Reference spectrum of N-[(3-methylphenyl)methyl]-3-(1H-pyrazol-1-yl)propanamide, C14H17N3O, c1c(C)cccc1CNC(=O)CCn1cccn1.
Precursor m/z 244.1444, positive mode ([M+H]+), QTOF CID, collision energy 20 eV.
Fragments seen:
strong (>30%): 105.0702 [C8H9+] 176.1075 [C11H14NO+] 123.0557 [C6H7N2O+]
medium (5-30%): 84.0446 [C4H6NO+] 244.1451 [C14H18N3O+] 173.1076
weak (<5%): 69.0452 [C3H5N2+] 227.1180 [C14H15N2O+]
